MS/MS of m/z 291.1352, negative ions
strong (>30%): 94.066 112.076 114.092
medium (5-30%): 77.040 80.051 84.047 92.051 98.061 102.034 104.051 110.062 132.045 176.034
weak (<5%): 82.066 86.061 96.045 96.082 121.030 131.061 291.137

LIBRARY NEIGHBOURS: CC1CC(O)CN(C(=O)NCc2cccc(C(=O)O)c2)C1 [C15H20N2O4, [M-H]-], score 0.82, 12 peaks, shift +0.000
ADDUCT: [M-H]-
FORMULA: C15H20N2O4
FRAGMENTS: 132.045 C8H6NO-, 114.092 C6H12NO-, 112.076 C6H10NO-, 110.062 C6H8NO-, 104.051 C7H6N-, 98.061 C5H8NO-, 94.066 C6H8N-, 92.051 C6H6N-
SMILES: c1(C(=O)O)cccc(CNC(=O)N2CCCC(O)C2C)c1
INSTRUMENT: Bruker timsTOF Pro 2
COLLISION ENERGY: 40 eV
CCS: 168.0
